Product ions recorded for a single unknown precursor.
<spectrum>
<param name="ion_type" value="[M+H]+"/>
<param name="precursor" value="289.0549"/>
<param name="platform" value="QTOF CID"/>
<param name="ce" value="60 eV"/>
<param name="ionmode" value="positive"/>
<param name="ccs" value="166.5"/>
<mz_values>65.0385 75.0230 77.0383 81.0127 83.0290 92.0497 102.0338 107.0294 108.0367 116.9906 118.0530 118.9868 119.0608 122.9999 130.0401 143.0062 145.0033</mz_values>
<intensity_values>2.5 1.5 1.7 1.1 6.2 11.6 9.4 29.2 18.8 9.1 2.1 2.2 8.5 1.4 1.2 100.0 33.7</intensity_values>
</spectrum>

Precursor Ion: C15H11ClFN2O+
Formula: C15H10ClFN2O
Smiles: N#Cc1ccc(NC(=O)Cc2c(F)cccc2Cl)cc1
